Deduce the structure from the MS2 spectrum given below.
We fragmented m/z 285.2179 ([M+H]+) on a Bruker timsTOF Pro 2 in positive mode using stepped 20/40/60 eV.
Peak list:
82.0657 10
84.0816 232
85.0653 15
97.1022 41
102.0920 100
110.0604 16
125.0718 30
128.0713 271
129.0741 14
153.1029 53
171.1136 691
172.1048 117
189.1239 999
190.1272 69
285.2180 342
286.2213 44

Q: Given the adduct [M+H]+, what is the neutral mass? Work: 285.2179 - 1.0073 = 284.2106 Da.
4 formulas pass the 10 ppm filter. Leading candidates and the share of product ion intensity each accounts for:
C15H28N2O3 +2.2 ppm, 91%
C13H25FN6 -6.5 ppm, 10%
C15H28F4 -7.4 ppm, 0%
C8H25FN8O2 +7.6 ppm, 4%
Checked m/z 171.1136 again - fits C8H15N2O2+ under C15H28N2O3, nothing fits under C13H25FN6.
best_formula=C15H28N2O3 ppm_error=+2.2 rdbe=3
Fragment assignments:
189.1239 C8H17N2O3+, loss of C7H12
171.1136 C8H15N2O2+, loss of C7H14O
128.0713 C6H10NO2+, loss of C9H19NO
102.0920 C5H12NO+, loss of C10H17NO2
84.0816 C5H10N+, loss of C10H19NO3; tetrahydropyridinium (piperidine type)
Cleaved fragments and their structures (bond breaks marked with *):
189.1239 *OCCNC(=O)N1CCCC(O)C1
171.1136 *CCNC(=O)N1CCCC(O)C1
128.0713 *C(=O)N1CCCC(O)C1
102.0920 *N1CCCC(O)C1
Annotated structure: 3-hydroxy-N-{2-[(2-methylcyclohexyl)oxy]ethyl}piperidine-1-carboxamide (C15H28N2O3), CC1CCCCC1OCCNC(=O)N1CCCC(O)C1
